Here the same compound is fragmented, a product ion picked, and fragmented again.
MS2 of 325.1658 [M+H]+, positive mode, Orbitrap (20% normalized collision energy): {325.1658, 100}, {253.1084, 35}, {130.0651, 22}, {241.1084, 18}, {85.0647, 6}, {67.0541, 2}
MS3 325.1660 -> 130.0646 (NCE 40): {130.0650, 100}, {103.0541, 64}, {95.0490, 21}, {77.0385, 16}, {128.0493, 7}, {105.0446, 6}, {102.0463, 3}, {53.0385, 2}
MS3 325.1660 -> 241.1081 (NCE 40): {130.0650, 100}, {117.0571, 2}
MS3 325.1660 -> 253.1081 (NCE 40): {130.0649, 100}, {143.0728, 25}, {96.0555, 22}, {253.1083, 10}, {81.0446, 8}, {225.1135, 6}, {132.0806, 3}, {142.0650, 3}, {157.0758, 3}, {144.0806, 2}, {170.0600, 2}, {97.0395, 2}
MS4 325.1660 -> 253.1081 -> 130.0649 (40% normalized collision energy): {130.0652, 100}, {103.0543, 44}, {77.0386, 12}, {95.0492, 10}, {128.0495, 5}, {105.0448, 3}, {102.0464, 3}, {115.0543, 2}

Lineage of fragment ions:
C18H21N4O2+ -(C9H13N3O2)-> C9H8N+
C18H21N4O2+ -(C5H8O)-> C13H13N4O+
C18H21N4O2+ -(C4H8O)-> C14H13N4O+ -(C5H5N3O)-> C9H8N+
{"formula": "C18H20N4O2", "smiles": "O=C(Cn1ccc2ccccc21)Nc1cnn(C2CCOCC2)c1"}
